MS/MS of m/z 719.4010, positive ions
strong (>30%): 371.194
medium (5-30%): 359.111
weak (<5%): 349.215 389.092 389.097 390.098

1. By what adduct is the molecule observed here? [2M+Na]+
2. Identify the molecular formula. C19H28N2O4
3. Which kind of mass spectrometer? Bruker timsTOF Pro 2
4. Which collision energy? 20 eV
5. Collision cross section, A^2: 266.3
